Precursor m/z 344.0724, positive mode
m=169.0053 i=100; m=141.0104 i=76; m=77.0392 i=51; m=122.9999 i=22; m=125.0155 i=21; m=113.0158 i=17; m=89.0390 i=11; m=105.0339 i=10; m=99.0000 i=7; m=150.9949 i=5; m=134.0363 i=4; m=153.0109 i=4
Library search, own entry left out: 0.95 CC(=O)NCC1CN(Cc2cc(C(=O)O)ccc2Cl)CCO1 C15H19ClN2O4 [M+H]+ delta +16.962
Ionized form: [M+H]+
What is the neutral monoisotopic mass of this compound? 343.0645
Which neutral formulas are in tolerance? C15H18ClNO4S (+1.8 ppm), C12H16ClF2NO6 (+5.0 ppm), C9H16F2N5O3PS (-8.2 ppm); 98 CHNOPSFCl formulas within 10 ppm
Top-ranked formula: C15H18ClNO4S
Identity: 4-chloro-3-{[(1,1-dioxo-1lambda6-thiolan-3-yl)(prop-2-en-1-yl)amino]methyl}benzoic acid
Deduced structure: C=CCN(Cc1cc(C(=O)O)ccc1Cl)C1CCS(=O)(=O)C1
Instrument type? Bruker timsTOF Pro 2
Energy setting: 60 eV
CCS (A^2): 174.1
